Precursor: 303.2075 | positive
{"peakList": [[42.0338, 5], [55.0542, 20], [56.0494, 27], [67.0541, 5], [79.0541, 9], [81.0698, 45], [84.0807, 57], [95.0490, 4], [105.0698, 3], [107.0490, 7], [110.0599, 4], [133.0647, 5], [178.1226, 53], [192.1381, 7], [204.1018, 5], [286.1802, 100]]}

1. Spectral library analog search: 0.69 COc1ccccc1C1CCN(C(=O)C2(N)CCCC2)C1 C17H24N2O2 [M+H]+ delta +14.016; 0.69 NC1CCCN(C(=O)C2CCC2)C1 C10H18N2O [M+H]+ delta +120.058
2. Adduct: [M+H]+
3. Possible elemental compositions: C15H27FN2O3 (-1.1 ppm), C18H26N2O2 (+2.6 ppm), C16H31O3P (-2.8 ppm), C17H31ClO2 (-3.4 ppm), C8H24F2N8O2 (+4.0 ppm); 6 CHNOPSFCl formulas within 5 ppm
4. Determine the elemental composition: C18H26N2O2
5. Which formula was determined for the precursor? C18H27N2O2+
6. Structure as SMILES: NC1CCC(C(=O)N2CCC(Oc3ccccc3)CC2)CC1
7. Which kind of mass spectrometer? Orbitrap ID-X, MSn scans merged into one pseudo-MS2
8. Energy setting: merged NCE 20/30/40/60
